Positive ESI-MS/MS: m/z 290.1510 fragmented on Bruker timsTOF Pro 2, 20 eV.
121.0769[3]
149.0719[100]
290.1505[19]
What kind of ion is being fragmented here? [M+H]+. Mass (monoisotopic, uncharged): 289.1426. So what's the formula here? C15H19N3O3. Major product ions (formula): 149.0719 C8H9N2O+. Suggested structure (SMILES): Cc1nccc(CCC(=O)NC2CC(C(=O)O)C3CC23)n1.
